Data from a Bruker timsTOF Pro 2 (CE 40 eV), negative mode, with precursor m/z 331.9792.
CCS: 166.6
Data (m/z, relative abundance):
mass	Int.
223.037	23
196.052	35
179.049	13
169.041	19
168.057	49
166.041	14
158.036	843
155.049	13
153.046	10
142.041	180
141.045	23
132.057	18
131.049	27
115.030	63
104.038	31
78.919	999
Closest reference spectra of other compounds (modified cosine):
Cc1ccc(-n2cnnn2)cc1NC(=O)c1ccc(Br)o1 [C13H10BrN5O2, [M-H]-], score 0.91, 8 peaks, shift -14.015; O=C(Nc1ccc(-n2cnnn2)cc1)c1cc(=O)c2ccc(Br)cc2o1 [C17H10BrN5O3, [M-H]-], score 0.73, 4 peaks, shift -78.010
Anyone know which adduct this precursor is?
[M-H]-
Exact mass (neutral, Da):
332.9861
Assigned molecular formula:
C12H8BrN5O2
Fragment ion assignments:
78.919 Br-
Give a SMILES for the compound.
O=C(Nc1cccc(-n2cnnn2)c1)c1ccc(Br)o1
